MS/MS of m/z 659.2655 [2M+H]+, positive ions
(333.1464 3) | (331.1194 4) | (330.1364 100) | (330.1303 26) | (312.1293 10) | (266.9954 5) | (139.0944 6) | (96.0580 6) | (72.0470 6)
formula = C16H16FN5O2
precursor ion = C32H33F2N10O4+
smiles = O=C1CC(C(=O)NCCNc2ncccn2)c2ccc(F)cc2N1
instrument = Bruker timsTOF Pro 2
collision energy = 40 eV
